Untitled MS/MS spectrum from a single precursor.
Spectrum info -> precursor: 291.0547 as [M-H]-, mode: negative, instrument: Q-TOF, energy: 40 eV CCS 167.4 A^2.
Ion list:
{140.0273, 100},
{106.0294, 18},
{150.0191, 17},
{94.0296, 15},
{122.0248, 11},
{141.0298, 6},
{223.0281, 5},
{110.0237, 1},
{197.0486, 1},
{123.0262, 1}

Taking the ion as [M-H]-, the neutral mass is 291.0547 + 1.0073 = 292.0620 Da.
There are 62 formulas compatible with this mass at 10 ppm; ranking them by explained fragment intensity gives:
C9H10F2N4O5 +0.2 ppm, 100%
C13H13N2O4P +2.3 ppm, 100%
C10H14F2N4S2 -2.8 ppm, 100%
C14H13ClN2O3 +1.7 ppm, 99%
On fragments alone C14H13ClN2O3 and C9H10F2N4O5 are a draw. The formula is C14H13ClN2O3 (+1.7 ppm, RDBE 9).
Sub-formulas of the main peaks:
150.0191 C7H4NO3-, loss of C7H8ClN
140.0273 C7H7ClN-, loss of C7H5NO3
122.0248 C6H4NO2-, loss of C8H8ClNO
106.0294 C6H4NO-, loss of C8H8ClNO2
94.0296 C5H4NO-, loss of C9H8ClNO2
Structural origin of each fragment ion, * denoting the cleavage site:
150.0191 *C(=O)CNC(=O)c1ccoc1
140.0273 *Nc1ccc(Cl)cc1C
122.0248 *CNC(=O)c1ccoc1
In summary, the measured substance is Cc1cc(Cl)ccc1NC(=O)CNC(=O)c1ccoc1, of composition C14H13ClN2O3.
